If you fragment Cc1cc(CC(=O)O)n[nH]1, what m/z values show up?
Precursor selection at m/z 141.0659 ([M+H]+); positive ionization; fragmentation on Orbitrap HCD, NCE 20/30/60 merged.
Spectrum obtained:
95.0601[100]|113.0707[23]|141.0657[7]|42.0337[6]|86.0032[5]|65.0384[3]|41.0385[3]|55.0289[2]
